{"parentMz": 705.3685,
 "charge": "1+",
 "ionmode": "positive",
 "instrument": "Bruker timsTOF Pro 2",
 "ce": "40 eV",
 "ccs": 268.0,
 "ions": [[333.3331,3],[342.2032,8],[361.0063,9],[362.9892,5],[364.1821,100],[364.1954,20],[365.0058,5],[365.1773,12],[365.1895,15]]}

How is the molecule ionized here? [2M+Na]+. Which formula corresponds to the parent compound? C20H24FN3O.
